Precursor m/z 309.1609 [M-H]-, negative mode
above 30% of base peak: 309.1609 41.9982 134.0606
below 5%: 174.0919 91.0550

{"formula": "C19H22N2O2", "diagnostic_ions": "41.9982 = cyanate", "smiles": "Cc1ccccc1C(=O)NCC(C)NC(=O)c1ccccc1C", "instrument": "Orbitrap ID-X", "collision_energy": "NCE 20/45/60 merged"}
